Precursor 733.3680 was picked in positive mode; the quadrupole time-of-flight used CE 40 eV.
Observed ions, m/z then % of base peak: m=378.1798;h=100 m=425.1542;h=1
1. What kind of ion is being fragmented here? [2M+Na]+
2. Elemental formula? C20H25N3O3
